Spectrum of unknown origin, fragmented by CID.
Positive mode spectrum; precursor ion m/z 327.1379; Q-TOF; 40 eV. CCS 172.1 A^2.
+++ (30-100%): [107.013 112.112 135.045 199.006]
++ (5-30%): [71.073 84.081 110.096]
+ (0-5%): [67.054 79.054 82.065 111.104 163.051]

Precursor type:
[M+H]+
Peak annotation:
135.045 C8H7O2+; 112.112 C7H14N+; 107.013 C6H3O2+
What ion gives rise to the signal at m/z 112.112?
C7H14N+
Name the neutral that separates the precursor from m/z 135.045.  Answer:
C7H16N2O2S
Deduce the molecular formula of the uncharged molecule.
C15H22N2O4S
Number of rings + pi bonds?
6
Which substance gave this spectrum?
N-[(1S,2S)-2-(dimethylamino)cyclopentyl]-2,3-dihydro-1,4-benzodioxine-5-sulfonamide
Write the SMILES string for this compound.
CN(C)C1CCCC1NS(=O)(=O)c1cccc2c1OCCO2
